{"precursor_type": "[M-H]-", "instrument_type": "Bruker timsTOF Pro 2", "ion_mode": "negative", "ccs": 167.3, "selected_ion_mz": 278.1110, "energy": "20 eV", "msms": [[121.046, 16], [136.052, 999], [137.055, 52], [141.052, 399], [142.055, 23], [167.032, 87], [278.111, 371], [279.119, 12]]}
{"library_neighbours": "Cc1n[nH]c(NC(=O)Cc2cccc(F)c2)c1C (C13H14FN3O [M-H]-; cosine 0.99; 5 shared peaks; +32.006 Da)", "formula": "C14H15F2N3O", "fragments": "167.032 C9H5F2O-, 141.052 C8H7F2-, 136.052 C6H6N3O-", "smiles": "Cc1n[nH]c(NC(=O)Cc2cccc(C(F)F)c2)c1C"}
